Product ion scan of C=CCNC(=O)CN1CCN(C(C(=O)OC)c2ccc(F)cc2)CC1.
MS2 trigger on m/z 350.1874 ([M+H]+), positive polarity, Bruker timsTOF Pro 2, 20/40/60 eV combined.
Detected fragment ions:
mass <- c(70.0656, 83.0606, 84.0682, 95.0296, 97.0763, 98.0841, 99.0919, 109.0452, 123.0246, 139.0558, 141.1026, 167.0507, 182.1289, 265.1350, 290.1668, 350.1883)
relInt <- c(6, 4, 4, 4, 14, 30, 42, 23, 5, 74, 5, 12, 7, 24, 11, 100)
